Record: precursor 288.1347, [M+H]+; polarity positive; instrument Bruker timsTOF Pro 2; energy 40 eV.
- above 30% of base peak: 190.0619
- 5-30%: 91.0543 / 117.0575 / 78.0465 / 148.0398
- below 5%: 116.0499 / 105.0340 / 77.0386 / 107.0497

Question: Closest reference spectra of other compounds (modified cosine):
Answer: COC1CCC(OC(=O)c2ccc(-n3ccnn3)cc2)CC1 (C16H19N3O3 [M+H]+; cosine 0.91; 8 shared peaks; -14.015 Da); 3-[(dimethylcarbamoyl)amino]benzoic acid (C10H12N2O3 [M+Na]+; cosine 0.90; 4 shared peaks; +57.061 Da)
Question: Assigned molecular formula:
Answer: C15H17N3O3
Question: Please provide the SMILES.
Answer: CC1(COC(=O)c2ccc(-n3ccnn3)cc2)CCCO1
